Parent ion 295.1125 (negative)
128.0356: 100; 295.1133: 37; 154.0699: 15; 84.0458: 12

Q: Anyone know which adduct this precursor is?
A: [M-H]-
Q: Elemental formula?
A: C14H20N2O3S
Q: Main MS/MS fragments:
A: 154.0699 C8H12NS-; 128.0356 C5H6NO3-; 84.0458 C4H6NO-
Q: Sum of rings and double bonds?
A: 6
Q: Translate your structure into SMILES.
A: CC(C)(C)c1csc(CCNC(=O)C2CC2C(=O)O)n1
Q: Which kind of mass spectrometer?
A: Bruker timsTOF Pro 2
Q: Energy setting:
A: 20 eV
Q: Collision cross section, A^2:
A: 169.5
